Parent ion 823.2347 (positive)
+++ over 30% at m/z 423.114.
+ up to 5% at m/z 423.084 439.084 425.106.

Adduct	[2M+Na]+
Neutral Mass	400.1235
Formula	C21H18F2N2O4
Instrument	Bruker timsTOF Pro 2
Collision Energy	20 eV
Ccs	266.4
